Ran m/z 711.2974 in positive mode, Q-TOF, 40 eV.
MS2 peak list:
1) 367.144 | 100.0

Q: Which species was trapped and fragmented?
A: [2M+Na]+
Q: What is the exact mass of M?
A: 344.1536
Q: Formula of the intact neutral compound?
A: C19H21FN2O3
